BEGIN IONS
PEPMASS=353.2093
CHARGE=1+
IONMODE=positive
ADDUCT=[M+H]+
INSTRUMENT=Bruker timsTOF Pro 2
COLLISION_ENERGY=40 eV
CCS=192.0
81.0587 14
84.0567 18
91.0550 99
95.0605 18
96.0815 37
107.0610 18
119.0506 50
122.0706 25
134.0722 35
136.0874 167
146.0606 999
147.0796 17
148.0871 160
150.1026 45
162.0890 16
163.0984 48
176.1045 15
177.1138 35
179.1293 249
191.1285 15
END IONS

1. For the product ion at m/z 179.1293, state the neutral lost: C10H10N2O
2. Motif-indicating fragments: 91.0550 = benzyl/tropylium
3. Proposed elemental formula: C19H24N6O
4. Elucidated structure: N#Cc1cc(CN2CC3(CN(C)CC3c3nnc(C)[nH]3)C2)ccc1OC
